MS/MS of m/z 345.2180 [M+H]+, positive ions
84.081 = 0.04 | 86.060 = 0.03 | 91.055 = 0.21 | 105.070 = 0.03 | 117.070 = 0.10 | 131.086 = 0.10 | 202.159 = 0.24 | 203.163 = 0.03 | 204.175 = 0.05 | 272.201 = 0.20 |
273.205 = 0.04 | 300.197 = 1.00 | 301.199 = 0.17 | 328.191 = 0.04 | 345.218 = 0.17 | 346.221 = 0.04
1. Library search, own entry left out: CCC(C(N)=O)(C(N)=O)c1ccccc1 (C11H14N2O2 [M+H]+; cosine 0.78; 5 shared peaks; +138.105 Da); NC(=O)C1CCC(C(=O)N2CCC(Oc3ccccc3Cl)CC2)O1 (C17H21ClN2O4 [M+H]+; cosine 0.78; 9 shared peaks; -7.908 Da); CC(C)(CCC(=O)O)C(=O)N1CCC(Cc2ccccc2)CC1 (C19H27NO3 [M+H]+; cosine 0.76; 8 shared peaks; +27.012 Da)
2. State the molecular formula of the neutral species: C20H28N2O3
3. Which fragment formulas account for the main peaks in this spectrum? 300.197 C19H26NO2+, 272.201 C18H26NO+, 202.159 C14H20N+, 117.070 C9H9+, 91.055 C7H7+
4. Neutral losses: CH3NO (formamide (or NH3 + CO)) to 300.197
5. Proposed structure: NC(=O)C1CCC(C(=O)N2CCCCC2CCCc2ccccc2)O1
6. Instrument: Bruker timsTOF Pro 2
7. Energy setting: 20/40/60 eV combined
8. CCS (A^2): 183.6
